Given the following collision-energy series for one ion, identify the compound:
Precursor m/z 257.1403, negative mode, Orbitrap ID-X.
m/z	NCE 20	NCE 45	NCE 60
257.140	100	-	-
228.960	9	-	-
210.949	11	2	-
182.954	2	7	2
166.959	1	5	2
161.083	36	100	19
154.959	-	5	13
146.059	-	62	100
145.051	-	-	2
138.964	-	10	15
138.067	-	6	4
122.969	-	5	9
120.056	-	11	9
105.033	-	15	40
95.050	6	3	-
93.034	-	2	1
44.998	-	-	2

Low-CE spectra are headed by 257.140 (C14H17N4O-); high-CE spectra are headed by 146.059 (C7H6N4-).
Name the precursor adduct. [M-H]-. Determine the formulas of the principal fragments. 161.083 C8H9N4-, 146.059 C7H6N4-. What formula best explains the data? C14H18N4O. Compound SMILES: CC1(C)CC1C(=O)Nc1cnc2c(c1)c(C)nn2C.
